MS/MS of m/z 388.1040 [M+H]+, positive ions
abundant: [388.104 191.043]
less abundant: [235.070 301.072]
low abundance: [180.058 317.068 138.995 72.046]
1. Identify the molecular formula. C17H17ClF3N3O2
2. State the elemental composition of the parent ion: C17H18ClF3N3O2+
3. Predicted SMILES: C(CC(F)(F)F)n1cc(C(=O)N2CCOC(c3ccccc3Cl)C2)cn1
4. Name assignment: 2-(2-chlorophenyl)-4-[1-(3,3,3-trifluoropropyl)-1H-pyrazole-4-carbonyl]morpholine
5. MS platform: Bruker timsTOF Pro 2
6. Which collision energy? 20 eV
7. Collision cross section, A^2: 184.3
